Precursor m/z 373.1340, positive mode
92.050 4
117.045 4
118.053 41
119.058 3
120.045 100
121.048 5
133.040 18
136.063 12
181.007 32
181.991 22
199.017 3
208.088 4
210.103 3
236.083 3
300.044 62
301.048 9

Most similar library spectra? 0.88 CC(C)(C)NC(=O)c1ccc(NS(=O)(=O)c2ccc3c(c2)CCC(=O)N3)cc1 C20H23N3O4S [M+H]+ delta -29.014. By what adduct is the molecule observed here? [M+H]+. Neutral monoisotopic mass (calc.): 372.1256. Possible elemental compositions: C12H19F3N4O6 (+2.8 ppm), C18H20N4O3S (+3.0 ppm), C14H20N4O8 (-3.7 ppm), C8H21F4N6O4P (-8.3 ppm); 113 CHNOPSFCl formulas within 10 ppm. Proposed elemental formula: C18H20N4O3S. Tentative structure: c1(S(=O)(=O)Nc2ccc(C(=O)NC(C)(C)C)cc2)c[nH]c2ncccc12. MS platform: Bruker timsTOF Pro 2. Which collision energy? 40 eV. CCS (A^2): 196.7.
